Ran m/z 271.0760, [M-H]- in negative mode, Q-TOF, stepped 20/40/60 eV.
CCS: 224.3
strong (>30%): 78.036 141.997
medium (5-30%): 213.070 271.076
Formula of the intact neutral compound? C11H16N2O4S. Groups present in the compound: carboxylic acid; sulfonamide; pyridine. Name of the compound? 2-[N-(butan-2-yl)pyridine-3-sulfonamido]acetic acid. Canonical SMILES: CCC(C)N(CC(=O)O)S(=O)(=O)c1cccnc1.
